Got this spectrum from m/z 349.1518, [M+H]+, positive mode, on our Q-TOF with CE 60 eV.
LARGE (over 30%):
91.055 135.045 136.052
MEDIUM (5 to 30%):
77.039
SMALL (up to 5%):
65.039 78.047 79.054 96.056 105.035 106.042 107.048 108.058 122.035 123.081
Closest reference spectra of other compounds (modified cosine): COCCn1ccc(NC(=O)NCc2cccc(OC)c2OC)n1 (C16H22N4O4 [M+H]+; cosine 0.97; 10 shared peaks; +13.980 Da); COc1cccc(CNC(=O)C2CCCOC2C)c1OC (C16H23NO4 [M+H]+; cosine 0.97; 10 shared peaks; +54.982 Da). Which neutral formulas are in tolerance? C13H21FN4O6 (0.0 ppm), C15H25ClN2O5 (-1.9 ppm), C16H20N4O5 (+3.3 ppm), C16H20F4N2O2 (-4.5 ppm), C15H21N6O2P (-5.3 ppm); 66 CHNOPSFCl formulas within 10 ppm. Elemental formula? C16H20N4O5. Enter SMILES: COC(=O)Cn1ccc(NC(=O)NCc2cccc(OC)c2OC)n1.
